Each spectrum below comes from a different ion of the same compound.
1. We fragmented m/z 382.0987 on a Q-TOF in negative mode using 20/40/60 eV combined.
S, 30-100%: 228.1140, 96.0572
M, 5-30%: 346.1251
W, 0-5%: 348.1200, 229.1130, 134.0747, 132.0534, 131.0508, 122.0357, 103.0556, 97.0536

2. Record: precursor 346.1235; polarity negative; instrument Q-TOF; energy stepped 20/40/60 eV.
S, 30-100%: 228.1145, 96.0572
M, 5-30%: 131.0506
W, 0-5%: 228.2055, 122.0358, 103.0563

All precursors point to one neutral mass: 347.1293 from 382.0987 as [M+Cl]-; 347.1308 from 346.1235 as [M-H]-.
1. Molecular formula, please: C17H21N3O3S
2. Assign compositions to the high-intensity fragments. from the [M-H]- precursor, 228.1145 C13H14N3O-, 131.0506 C9H7O-, 96.0572 C4H6N3-
3. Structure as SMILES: c1c(C)nn(C2CCS(=O)(=O)C2)c1NC(=O)CCc1ccccc1
